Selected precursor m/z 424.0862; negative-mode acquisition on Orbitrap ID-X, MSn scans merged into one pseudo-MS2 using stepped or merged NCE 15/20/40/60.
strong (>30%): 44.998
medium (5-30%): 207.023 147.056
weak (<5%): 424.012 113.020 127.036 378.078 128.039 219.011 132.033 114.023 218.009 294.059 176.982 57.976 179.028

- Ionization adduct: [M+HCOO]-
- Best-fit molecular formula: C16H18ClN5O2S
- Proposed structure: Cc1cnc2n(c1=O)C(CC(=O)N1CC(Cn3cc(Cl)cn3)C1)CS2
